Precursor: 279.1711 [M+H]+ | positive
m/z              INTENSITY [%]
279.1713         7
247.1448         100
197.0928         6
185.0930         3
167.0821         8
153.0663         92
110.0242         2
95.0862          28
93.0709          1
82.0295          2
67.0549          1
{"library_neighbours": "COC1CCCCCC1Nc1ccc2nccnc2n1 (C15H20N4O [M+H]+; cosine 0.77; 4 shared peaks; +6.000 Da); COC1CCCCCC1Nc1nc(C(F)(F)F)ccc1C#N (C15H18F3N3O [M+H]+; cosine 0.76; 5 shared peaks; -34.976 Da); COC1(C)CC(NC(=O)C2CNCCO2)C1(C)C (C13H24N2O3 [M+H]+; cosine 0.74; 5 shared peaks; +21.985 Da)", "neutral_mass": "278.1630", "formula": "C15H22N2O3", "fragments": "247.1448 C14H19N2O2+; 153.0663 C7H9N2O2+; 95.0862 C7H11+", "smiles": "c1(C)cc(C(=O)N(CCOC)CC2CC=CCC2)on1", "instrument": "Bruker timsTOF Pro 2", "collision_energy": "20 eV", "ccs": "166.0"}
